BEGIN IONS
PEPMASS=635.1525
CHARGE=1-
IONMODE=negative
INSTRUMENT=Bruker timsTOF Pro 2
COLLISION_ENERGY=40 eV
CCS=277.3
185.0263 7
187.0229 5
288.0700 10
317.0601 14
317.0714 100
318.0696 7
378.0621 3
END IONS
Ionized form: [2M-H]-. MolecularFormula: C14H14N4O3S. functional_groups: aniline nitrogen, sulfonamide, benzene ring. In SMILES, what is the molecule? CCOc1cccc(S(=O)(=O)Nc2ccc3[nH]nnc3c2)c1.
